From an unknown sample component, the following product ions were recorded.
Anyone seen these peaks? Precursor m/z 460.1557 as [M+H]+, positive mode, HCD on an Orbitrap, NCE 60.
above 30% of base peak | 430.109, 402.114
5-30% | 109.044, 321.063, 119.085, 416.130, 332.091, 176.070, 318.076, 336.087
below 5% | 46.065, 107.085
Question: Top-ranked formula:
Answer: C27H22FNO5
Question: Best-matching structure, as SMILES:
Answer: COc1ccc2c(Cc3ccccc3F)c3n(c(=O)c2c1OC)CCc1cc2c(cc1-3)OCO2
Question: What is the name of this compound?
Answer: KRN5
